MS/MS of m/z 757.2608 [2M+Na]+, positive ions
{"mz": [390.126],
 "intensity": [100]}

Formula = C20H21N3O2S
Instrument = Bruker timsTOF Pro 2
Collision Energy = 20 eV
Ccs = 260.7
